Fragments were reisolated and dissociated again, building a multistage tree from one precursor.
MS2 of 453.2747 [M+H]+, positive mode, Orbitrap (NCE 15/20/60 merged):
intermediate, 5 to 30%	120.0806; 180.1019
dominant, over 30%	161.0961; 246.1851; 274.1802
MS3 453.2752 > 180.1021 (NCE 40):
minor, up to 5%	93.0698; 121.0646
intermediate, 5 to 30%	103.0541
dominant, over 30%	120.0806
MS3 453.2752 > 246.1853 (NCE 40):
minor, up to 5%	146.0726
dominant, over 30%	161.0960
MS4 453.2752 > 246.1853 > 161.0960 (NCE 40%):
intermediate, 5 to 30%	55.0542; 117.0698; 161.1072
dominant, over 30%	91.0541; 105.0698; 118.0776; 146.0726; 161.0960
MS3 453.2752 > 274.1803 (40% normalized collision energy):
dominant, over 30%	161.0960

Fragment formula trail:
C27H37N2O4+ -(C17H23NO2)-> C10H14NO2+
C27H37N2O4+ -(C11H13NO3)-> C16H24NO+ -(C5H11N)-> C11H13O+
C27H37N2O4+ -(C10H13NO2)-> C17H24NO2+
{"formula": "C27H36N2O4", "smiles": "COC(=O)C(Cc1ccccc1)NC(=O)C(CC(C)C)NC(=O)c1ccc(C(C)(C)C)cc1"}
